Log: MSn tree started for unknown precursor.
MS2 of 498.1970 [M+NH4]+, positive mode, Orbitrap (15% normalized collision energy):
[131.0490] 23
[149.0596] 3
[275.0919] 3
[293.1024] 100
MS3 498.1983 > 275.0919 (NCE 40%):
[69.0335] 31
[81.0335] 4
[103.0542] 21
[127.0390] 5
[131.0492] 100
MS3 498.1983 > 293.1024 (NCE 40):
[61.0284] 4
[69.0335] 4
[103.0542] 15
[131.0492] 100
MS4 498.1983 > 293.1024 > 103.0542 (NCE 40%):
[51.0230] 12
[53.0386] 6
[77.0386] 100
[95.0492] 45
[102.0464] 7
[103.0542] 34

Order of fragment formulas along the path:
C23H32NO11+ -(C8H17NO6)-> C15H15O5+
C23H32NO11+ -(C8H15NO5)-> C15H17O6+ -(C7H10O6)-> C8H7+
Suggest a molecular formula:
C23H28O11
Assigned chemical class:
Fatty Acyls / Fatty acyl glycosides
Compound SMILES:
COC(=O)C1=CC(O)C(O)C(OC2OC(CO)C(O)C(O)C2OC(=O)C=Cc2ccccc2)C1
